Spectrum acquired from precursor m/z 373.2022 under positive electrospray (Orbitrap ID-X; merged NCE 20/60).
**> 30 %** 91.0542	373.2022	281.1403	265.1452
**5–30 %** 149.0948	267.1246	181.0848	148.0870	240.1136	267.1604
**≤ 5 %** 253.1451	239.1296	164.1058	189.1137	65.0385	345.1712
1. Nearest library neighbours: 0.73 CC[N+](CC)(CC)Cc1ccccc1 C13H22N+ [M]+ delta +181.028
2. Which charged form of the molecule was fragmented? [M+H]+
3. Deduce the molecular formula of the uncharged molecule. C23H24N4O
4. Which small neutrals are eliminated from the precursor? C7H8 (toluene) to 281.1403
5. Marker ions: 91.0542 = benzyl/tropylium
6. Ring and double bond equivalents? 14
7. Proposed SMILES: c1ccc(CNc2nc(N3CCOc4ccccc43)nc3c2CCCC3)cc1
